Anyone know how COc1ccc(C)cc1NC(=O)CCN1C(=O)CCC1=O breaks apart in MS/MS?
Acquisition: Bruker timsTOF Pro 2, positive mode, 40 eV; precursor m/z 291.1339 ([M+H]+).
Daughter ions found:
84.045:21 C4H6NO+;
91.056:4 C7H7+;
98.060:7 C5H8NO+;
100.040:18 C4H6NO2+;
106.066:4 C7H8N+;
112.040:37 C5H6NO2+;
122.061:3 C7H8NO+;
123.068:80 C7H9NO+;
126.055:68 C6H8NO2+;
134.060:4 C8H8NO+;
138.092:55 C8H12NO+;
154.051:100 C7H8NO3+;
159.068:4 C10H9NO+;
174.092:23 C11H12NO+
CCS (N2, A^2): 169.1
